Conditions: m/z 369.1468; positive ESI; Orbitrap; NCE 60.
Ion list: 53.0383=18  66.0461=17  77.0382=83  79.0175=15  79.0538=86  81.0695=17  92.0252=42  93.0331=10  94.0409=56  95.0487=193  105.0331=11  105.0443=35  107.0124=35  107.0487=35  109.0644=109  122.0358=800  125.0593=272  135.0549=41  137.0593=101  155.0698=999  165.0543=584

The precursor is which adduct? [M+H]+. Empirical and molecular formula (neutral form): C17H24N2O5S. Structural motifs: amide, methoxy, tertiary amine, benzene ring, piperazine. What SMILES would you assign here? C1CS(=O)(=O)CC1N1CCN(C(=O)c2cc(OC)cc(OC)c2)CC1.
